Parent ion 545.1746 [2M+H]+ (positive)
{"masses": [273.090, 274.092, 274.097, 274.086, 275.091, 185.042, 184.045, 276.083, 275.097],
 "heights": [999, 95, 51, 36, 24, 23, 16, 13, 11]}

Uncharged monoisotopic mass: 272.0831
Predicted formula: C11H16N2O4S
What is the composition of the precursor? C22H33N4O8S2+
Instrument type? Bruker timsTOF Pro 2
CE: 20 eV
CCS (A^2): 214.2
